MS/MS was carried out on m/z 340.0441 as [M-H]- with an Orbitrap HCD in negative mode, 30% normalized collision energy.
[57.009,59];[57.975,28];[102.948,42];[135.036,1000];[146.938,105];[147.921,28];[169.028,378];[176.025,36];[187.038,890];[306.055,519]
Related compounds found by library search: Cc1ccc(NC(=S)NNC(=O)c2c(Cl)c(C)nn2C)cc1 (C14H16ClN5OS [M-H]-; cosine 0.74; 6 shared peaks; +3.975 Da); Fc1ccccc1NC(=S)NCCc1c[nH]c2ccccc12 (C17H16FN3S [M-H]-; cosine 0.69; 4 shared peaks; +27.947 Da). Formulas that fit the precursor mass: C13H13ClFN5OS (+0.1 ppm), C8H16ClF3N3O4P (-1.5 ppm), C8H8ClF4N9 (-4.0 ppm); 49 CHNOPSFCl formulas within 5 ppm. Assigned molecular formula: C13H13ClFN5OS. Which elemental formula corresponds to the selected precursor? C13H12ClFN5OS-. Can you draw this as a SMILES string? C(=O)(NNC(=S)Nc1ccc(F)cc1)c1nn(C)c(C)c1Cl.
